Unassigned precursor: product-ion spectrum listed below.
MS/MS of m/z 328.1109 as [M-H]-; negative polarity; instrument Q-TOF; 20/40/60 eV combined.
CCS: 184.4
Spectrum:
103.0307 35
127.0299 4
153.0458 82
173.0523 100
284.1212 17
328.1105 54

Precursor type [M-H]-; M(neutral) = 328.1109 + 1.0073 = 329.1182 Da.
55 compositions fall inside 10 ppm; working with C17H16FN3O3 (+1.8 ppm; RDBE 11).
Fragments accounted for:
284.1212 C16H15FN3O-, loss of carbon dioxide (CO2)
173.0523 C10H6FN2-, loss of C7H9NO3
153.0458 C10H5N2-, loss of C7H10FNO3
Cleavage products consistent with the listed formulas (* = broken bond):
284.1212 *C1CN(C(=O)c2ccc(-c3cncnc3)cc2F)CC1C
173.0523 *c1ccc(-c2cncnc2)cc1F
153.0458 *c1ccc(-c2cncnc2)cc1*
Result: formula C17H16FN3O3, SMILES CC1CN(C(=O)c2ccc(-c3cncnc3)cc2F)CC1C(=O)O
